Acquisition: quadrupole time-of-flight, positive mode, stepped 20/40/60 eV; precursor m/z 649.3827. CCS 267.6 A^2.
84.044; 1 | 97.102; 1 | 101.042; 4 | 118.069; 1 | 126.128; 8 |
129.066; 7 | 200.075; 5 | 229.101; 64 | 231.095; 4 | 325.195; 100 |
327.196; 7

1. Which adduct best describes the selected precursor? [2M+H]+
2. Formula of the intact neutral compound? C17H28N2O2S
3. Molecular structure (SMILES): C1C(=O)N(C2CCCCCC2)CC1C(=O)NC1CCSCC1
4. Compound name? 1-cycloheptyl-5-oxo-N-(thian-4-yl)pyrrolidine-3-carboxamide
